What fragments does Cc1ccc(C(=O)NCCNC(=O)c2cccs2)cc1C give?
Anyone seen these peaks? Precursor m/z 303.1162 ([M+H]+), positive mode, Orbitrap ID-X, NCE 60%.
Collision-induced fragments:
79.054 / 0.09, 103.054 / 0.04,
105.069 / 0.42, 110.989 / 0.07,
123.080 / 0.16, 133.064 / 1.00,
133.076 / 0.21, 153.048 / 0.04
